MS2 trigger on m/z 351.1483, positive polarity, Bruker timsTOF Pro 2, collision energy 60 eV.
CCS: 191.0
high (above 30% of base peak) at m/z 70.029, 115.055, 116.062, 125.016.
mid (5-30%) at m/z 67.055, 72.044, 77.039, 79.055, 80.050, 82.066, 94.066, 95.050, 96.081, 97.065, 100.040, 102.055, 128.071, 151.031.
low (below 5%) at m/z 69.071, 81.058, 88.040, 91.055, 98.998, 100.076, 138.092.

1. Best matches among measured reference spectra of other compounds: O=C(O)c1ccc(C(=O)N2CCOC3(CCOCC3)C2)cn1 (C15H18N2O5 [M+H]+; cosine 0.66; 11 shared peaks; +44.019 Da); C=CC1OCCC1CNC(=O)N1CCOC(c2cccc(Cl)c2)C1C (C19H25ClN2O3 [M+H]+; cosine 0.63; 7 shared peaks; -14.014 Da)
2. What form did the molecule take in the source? [M+H]+
3. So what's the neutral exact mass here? 350.1397
4. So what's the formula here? C18H23ClN2O3
5. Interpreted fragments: 116.062 C9H8+; 115.055 C9H7+; 70.029 C3H4NO+
6. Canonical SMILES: O=C(NC1CC1c1cccc(Cl)c1)N1CCOC2(CCOCC2)C1
